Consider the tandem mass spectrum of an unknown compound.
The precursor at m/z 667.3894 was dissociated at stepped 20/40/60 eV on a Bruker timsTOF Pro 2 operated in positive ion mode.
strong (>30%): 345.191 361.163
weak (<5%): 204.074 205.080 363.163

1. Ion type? [2M+Na]+
2. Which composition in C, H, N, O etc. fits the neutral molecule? C16H26N4O3
3. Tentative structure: COCCc1cc(NC(=O)N2CCOCC3(CCC3)C2)n(C)n1
4. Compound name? N-[3-(2-methoxyethyl)-1-methyl-1H-pyrazol-5-yl]-6-oxa-9-azaspiro[3.6]decane-9-carboxamide
